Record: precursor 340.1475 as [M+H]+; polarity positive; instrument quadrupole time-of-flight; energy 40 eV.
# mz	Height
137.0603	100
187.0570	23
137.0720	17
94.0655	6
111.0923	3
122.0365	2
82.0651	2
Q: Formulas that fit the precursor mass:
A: C18H23ClFNO2 (+0.3 ppm), C16H19F2N3O3 (+2.3 ppm), C13H24Cl2FN5 (+2.8 ppm), C15H21N3O6 (-8.3 ppm); 48 CHNOPSFCl formulas within 10 ppm
Q: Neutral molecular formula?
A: C16H19F2N3O3
Q: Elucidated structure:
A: COc1cc(CNC(=O)N2CCC(C#N)CC2)ccc1OC(F)F
